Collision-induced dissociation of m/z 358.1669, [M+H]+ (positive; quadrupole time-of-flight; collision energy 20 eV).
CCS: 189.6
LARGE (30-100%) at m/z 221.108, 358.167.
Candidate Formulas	C18H20FN5O2 (-1.3 ppm), C21H19N5O (+1.9 ppm), C10H22ClF2N9O (-2.1 ppm), C16H25FN3O3P (-6.0 ppm); 53 CHNOPSFCl formulas within 10 ppm
Formula	C21H19N5O
Fragments	221.108 C15H13N2+
Rdbe	15
Groups	amide, benzene ring, imidazole, pyrimidine
Smiles	Cc1nccc(C(=O)NC(c2ccccc2)c2nc3ccccc3n2C)n1
